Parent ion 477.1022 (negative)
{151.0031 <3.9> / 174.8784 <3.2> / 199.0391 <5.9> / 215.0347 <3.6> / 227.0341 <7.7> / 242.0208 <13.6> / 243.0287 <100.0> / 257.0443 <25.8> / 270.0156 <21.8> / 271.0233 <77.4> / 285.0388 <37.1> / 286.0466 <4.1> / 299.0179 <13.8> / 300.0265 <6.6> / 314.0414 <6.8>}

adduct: [M-H]-
formula: C22H22O12
class: Flavonoids / Flavonoid glycosides
np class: Shikimates and Phenylpropanoids > Flavonoids > Flavonols
smiles: COc1cc(-c2oc3cc(O)cc(O)c3c(=O)c2OC2OC(CO)C(O)C(O)C2O)ccc1O
name: Isorhamnetin 3-galactoside
reported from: Ginkgo biloba, Brassica rapa, Anthyllis onobrychoides, Warburgia stuhlmannii and others
instrument: Orbitrap ID-X
collision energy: NCE 60%
